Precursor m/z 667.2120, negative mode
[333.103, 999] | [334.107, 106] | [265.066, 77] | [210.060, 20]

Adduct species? [2M-H]-. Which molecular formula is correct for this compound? C15H18N4O3S. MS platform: Bruker timsTOF Pro 2. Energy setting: 20/40/60 eV combined. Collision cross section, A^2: 232.8.
